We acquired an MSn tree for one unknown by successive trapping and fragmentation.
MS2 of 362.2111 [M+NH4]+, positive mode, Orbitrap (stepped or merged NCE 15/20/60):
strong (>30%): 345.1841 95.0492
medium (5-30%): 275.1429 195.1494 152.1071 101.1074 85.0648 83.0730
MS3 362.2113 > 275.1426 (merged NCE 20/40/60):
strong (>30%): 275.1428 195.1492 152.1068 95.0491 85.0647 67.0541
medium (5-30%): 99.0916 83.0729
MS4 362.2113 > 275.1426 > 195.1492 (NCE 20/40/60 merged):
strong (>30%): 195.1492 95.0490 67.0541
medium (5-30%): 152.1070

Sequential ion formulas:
C16H32N3O4S+ -(C4H9NO)-> C12H23N2O3S+ -(CH4O2S)-> C11H19N2O+
Formula	C16H28N2O4S
Smiles	C1CCCC1(C(=O)N1CCCN(C(=O)C(C)C)CC1)S(C)(=O)=O
